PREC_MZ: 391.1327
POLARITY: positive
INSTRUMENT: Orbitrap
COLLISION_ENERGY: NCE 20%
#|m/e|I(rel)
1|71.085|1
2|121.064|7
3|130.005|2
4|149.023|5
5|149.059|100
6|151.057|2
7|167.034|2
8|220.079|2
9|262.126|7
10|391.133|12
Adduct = [M+H]+
Formula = C19H22N2O5S
Fragments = 149.059 C9H9O2+; 121.064 C8H9O+
Smiles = CCOc1ccccc1C(=O)Nc1cc(N2CCCS2(=O)=O)ccc1OC
